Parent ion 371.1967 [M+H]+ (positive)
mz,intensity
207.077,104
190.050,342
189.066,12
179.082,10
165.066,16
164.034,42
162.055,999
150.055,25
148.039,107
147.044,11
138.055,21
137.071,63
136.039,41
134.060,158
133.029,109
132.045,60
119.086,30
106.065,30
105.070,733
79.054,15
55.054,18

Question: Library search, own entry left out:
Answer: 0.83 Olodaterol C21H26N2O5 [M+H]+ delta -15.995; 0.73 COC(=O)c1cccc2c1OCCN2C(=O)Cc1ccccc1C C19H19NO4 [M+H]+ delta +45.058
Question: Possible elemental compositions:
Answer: C21H26N2O4 (+0.4 ppm), C16H29F3N2O2S (-2.1 ppm), C16H26F4N2O3 (+4.0 ppm); 30 CHNOPSFCl formulas within 5 ppm
Question: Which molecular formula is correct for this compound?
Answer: C21H26N2O4
Question: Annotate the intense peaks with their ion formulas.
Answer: 190.050 C10H8NO3+; 162.055 C9H8NO2+; 105.070 C8H9+
Question: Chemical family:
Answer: Benzoxazines / Benzoxazinones
Question: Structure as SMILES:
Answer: c1(CC(C)(C)NCC(O)c2ccc(O)c3c2OCC(=O)N3)ccccc1C
Question: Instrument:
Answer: Orbitrap ID-X
Question: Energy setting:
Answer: NCE 60
